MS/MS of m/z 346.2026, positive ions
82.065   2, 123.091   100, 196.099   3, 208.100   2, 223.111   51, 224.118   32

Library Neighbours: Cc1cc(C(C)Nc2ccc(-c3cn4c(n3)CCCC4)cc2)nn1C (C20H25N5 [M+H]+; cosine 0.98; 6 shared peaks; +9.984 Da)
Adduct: [M+H]+
Formula: C21H23N5
Fragments: 224.118 C14H14N3+; 223.111 C14H13N3+; 196.099 C13H12N2+; 123.091 C7H11N2+
Groups: aniline nitrogen; benzene ring; pyridine; imidazole; pyrazole
Smiles: Cc1cccn2cc(-c3ccc(NC(C)c4cc(C)n(C)n4)cc3)nc12
Instrument: Orbitrap ID-X
Collision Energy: NCE 45%
